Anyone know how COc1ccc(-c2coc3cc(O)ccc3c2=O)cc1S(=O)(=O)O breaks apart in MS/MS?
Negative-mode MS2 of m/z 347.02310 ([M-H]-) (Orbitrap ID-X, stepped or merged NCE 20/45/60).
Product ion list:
strong (>30%): 304.00371 347.02123
medium (5-30%): 79.95704 224.04729 268.03685 331.99840
weak (<5%): 239.03427 240.04217
